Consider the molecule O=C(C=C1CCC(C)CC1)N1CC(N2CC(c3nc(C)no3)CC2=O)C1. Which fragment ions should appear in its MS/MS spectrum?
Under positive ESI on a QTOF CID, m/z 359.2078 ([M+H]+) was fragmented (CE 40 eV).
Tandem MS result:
strong (>30%): 137.0969 140.0715 224.1044
medium (5-30%): 81.0705 93.0705 94.0656 109.1022 122.0614 151.0512 180.0780 194.0937 223.1201
weak (<5%): 95.0862 119.0862 168.0739 206.0933
